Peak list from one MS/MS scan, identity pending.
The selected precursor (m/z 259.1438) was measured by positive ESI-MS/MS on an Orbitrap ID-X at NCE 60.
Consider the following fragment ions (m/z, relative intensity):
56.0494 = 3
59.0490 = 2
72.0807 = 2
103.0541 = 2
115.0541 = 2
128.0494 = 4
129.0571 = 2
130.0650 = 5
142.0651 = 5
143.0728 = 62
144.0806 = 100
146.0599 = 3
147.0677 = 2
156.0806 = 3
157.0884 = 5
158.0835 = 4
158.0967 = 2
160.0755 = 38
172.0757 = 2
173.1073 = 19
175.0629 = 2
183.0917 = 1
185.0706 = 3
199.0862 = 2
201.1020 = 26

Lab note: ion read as [M+H]+, so M = 259.1438 - 1.0073 = 258.1365 Da.
At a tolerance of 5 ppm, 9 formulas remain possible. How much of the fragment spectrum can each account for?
C15H18N2O2 -1.2 ppm, 100%
C6H20FN6O2P -1.6 ppm, 74%
C8H15FN8O +4.8 ppm, 99%
Formula C15H18N2O2 matches the most product ion signal (-1.2 ppm, 8 rings plus double bonds).
Fragment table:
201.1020 C12H13N2O+, loss of C3H6O
173.1073 C11H13N2+, loss of C4H6O2
144.0806 C10H10N+, loss of C5H9NO2
143.0728 C10H9N+, loss of C5H10NO2
130.0650 C9H8N+, loss of C6H11NO2
Putative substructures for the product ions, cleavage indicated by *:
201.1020 *N(C)C(=O)c1cc(C)nc2ccccc12
144.0806 *c1cc(C)nc2ccccc12
143.0728 *c1cc(C)nc2ccccc12
130.0650 *c1cc(*)c2ccccc2n1
Record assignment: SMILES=c1cccc2nc(C)cc(C(=O)N(C)C(C)CO)c12; formula=C15H18N2O2
